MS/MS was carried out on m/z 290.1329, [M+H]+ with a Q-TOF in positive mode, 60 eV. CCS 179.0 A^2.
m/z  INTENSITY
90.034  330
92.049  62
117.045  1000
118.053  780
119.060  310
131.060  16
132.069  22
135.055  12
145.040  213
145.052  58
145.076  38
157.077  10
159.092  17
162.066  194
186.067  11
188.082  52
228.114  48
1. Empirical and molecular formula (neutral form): C15H19N3OS
2. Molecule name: N-[3-(ethylsulfanyl)cyclopentyl]-1H-1,3-benzodiazole-5-carboxamide
3. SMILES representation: CCSC1CCC(NC(=O)c2ccc3[nH]cnc3c2)C1
